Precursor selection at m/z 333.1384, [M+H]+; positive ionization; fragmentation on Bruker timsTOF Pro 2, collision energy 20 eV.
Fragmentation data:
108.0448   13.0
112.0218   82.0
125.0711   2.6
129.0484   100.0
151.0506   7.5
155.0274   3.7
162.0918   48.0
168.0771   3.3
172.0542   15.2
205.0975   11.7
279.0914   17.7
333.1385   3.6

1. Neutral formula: C16H20N4O2S
2. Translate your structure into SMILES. c1nc(OCC2CC2)ccc1CNC(=O)NC(C)c1cscn1
